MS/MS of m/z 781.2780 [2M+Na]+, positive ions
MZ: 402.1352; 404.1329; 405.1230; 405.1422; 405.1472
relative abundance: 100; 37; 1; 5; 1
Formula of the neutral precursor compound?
C22H22ClN3O
PRECURSOR_FORMULA:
C44H44Cl2N6NaO2+
MS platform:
Bruker timsTOF Pro 2
Energy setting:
40 eV
Collision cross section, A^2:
277.0
